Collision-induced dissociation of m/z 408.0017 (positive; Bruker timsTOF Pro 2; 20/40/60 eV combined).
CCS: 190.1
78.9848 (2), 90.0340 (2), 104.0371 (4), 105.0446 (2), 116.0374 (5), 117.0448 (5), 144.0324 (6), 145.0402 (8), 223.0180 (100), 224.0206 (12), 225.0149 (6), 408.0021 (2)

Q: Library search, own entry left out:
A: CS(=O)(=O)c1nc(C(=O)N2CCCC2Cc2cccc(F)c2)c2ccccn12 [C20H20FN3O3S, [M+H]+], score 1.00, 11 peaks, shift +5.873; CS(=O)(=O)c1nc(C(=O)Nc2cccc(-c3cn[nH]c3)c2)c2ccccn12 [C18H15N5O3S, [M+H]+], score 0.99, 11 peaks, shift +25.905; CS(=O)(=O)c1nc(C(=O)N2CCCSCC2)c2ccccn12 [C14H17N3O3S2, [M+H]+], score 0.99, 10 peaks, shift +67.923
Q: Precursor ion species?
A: [M+H]+
Q: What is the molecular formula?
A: C16H14BrN3O3S
Q: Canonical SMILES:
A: Cc1cc(NC(=O)c2nc(S(C)(=O)=O)n3ccccc23)ccc1Br
Q: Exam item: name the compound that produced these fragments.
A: N-(4-bromo-3-methylphenyl)-3-methanesulfonylimidazo[1,5-a]pyridine-1-carboxamide
